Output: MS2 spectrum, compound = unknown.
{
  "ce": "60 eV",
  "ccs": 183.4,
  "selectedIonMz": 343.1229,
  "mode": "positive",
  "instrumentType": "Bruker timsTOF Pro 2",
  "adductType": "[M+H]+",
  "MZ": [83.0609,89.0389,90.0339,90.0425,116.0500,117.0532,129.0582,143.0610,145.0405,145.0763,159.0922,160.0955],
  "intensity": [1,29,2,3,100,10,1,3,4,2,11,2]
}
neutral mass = 342.1150
precursor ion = C17H19N4O2S+
fragments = 159.0922 C10H11N2+, 116.0500 C8H6N+, 89.0389 C7H5+
formula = C17H18N4O2S
rdbe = 11
groups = tertiary amine, nitrile, sulfonamide, benzene ring, pyridine, piperazine
smiles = N#Cc1ccc(CN2CCN(S(=O)(=O)c3cccnc3)CC2)cc1
